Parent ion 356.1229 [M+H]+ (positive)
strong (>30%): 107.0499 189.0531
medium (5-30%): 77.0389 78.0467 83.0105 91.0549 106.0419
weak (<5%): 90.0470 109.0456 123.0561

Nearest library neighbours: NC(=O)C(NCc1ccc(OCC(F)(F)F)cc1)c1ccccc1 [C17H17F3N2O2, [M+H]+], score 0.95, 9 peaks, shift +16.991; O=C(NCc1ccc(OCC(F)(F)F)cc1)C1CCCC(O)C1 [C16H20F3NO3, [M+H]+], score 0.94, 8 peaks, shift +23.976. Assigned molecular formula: C16H16F3N3O3. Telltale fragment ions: 77.0389 = phenyl. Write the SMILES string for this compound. Cc1nc(C(=O)NCc2ccc(OCC(F)(F)F)cc2)c(=O)[nH]c1C. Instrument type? Bruker timsTOF Pro 2. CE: 60 eV. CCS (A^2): 186.8.
